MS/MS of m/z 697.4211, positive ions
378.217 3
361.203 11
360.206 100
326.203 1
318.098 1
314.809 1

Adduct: [2M+Na]+
Formula: C21H27N3O
Instrument: Bruker timsTOF Pro 2
Collision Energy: 40 eV
Ccs: 276.7
